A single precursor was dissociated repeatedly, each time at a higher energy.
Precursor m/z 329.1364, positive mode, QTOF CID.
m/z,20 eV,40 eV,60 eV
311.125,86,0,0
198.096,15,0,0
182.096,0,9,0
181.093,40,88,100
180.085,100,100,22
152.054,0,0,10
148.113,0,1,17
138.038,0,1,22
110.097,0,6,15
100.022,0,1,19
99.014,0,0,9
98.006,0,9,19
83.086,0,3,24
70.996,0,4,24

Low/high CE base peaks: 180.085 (C10H14NS+) / 181.093 (C10H15NS+).
1. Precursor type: [M+H]+
2. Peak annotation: 311.125 C15H23N2OS2+; 181.093 C10H15NS+; 180.085 C10H14NS+; 138.038 C7H8NS+; 100.022 C4H6NS+; 98.006 C4H4NS+; 83.086 C6H11+; 70.996 C3H3S+
3. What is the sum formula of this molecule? C15H24N2O2S2
4. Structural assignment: c1(C2CCCCC2)nc(CS(=O)CC(=O)NCCC)cs1
5. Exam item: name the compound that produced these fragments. 2-[(2-cyclohexyl-1,3-thiazol-4-yl)methanesulfinyl]-N-propylacetamide
